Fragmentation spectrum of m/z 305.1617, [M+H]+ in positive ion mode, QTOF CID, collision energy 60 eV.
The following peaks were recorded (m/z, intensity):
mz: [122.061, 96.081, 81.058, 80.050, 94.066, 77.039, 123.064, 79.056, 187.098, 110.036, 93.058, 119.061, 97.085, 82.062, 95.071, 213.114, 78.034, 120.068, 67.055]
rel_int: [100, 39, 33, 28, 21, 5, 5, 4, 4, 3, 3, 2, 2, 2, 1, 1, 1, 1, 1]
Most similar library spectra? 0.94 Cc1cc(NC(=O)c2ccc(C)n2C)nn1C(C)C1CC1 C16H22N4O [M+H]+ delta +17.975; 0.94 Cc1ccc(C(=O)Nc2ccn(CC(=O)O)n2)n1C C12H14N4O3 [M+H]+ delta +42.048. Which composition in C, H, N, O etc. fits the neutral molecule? C15H20N4O3. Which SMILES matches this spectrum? CCCC(C(=O)O)n1ccc(NC(=O)c2ccc(C)n2C)n1. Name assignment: 2-[3-(1,5-dimethyl-1H-pyrrole-2-amido)-1H-pyrazol-1-yl]pentanoic acid.
